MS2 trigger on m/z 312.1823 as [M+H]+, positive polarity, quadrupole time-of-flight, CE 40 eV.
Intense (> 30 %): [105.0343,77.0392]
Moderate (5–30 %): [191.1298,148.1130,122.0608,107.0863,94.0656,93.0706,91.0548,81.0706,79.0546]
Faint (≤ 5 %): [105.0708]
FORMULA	C17H21N5O
SMILES	c1(C2(NC(=O)c3ccccc3)CCCC2)nnn(CC(=C)C)n1
